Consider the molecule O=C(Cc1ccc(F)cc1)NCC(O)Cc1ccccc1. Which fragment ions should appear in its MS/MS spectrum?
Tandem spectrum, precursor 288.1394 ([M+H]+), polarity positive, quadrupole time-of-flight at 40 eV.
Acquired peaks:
91.0546 999
109.0451 996
117.0702 908
115.0546 336
134.0968 59
83.0297 46
Ion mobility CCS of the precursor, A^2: 169.5
